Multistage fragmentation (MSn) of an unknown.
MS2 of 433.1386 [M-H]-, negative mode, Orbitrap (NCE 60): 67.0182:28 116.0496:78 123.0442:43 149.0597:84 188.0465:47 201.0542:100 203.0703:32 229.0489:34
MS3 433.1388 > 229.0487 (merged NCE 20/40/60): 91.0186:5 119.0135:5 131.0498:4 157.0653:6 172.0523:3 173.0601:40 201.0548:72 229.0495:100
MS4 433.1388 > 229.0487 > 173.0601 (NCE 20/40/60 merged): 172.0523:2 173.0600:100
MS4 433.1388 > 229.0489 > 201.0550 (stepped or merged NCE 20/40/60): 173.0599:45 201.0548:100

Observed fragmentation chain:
C24H21N2O6- -(C11H12N2O2)-> C13H9O4- -(CO)-> C12H9O3-
Neutral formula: C24H22N2O6. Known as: (2S)-2-[2-(5-hydroxy-4,7-dimethyl-2-oxo-2H-chromen-3-yl)acetamido]-3-(1H-indol-3-yl)propanoic acid. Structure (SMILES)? c1(CC(=O)NC(Cc2c[nH]c3ccccc23)C(=O)O)c(C)c2c(O)cc(C)cc2oc1=O.
